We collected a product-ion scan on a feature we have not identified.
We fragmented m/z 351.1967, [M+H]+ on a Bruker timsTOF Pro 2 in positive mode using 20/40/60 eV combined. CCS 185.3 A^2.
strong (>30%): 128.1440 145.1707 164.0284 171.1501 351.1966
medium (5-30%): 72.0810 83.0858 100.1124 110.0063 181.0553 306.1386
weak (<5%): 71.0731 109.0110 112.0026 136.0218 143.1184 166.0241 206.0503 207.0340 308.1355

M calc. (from [M+H]+): 351.1967 - 1.0073 = 350.1894 Da
Of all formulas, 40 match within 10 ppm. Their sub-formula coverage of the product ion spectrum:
C16H26N6OS +1.6 ppm, 99%
C13H24F2N6O3 +4.7 ppm, 93%
C16H23FN6O2 +7.9 ppm, 92%
In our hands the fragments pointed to C16H26N6OS: +1.6 ppm, RDBE 7.
With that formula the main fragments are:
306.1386 C14H20N5OS+, loss of dimethylamine or ethylamine (C2H7N)
171.1501 C9H19N2O+, loss of C7H8N4S
164.0284 C7H6N3S+, loss of C9H21N3O
145.1707 C8H21N2+, loss of C8H6N4OS
128.1440 C8H18N+, loss of C8H9N5OS
100.1124 C6H14N+, loss of C10H13N5OS
83.0858 C6H11+, loss of C10H16N6OS
Which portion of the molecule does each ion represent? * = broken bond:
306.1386 *CC(CC(C)C)NC(=O)NCc1nc(-c2cccs2)n[nH]1
171.1501 *C(=O)NC(CC(C)C)CN(C)C
164.0284 *Cc1nc(-c2cccs2)n[nH]1
145.1707 *NC(CC(C)C)CN(C)C
Formula C16H26N6OS - structure c1csc(-c2n[nH]c(CNC(=O)NC(CC(C)C)CN(C)C)n2)c1.
